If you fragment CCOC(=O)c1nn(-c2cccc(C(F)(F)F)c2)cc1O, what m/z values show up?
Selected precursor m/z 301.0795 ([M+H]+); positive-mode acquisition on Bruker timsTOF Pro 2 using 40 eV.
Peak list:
m/z,Abund (%)
255.0380,100
172.0372,38
145.0262,24
200.0324,9
173.0361,8
208.0203,2
Collision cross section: 165.3
